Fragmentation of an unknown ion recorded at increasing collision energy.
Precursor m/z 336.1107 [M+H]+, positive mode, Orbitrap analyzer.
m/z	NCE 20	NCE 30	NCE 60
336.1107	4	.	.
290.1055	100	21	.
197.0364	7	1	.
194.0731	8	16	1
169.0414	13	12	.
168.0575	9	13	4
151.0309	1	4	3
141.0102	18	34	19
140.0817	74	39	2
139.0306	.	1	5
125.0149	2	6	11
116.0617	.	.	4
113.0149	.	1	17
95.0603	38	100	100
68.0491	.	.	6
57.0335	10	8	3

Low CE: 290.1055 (C15H17ClN3O+) most intense. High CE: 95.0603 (C5H7N2+) most intense.
{"fragments": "290.1055 C15H17ClN3O+, 194.0731 C11H13ClN+, 169.0414 C9H10ClO+, 168.0575 C9H11ClN+, 141.0102 C7H6ClO+, 140.0817 C6H10N3O+, 125.0149 C7H6Cl+, 113.0149 C6H6Cl+", "formula": "C16H18ClN3O3", "smiles": "CCC(NC(=O)C(C)n1cccn1)(C(=O)O)c1ccc(Cl)cc1", "name": "2-(4-chlorophenyl)-2-[2-(1H-pyrazol-1-yl)propanamido]butanoic acid"}
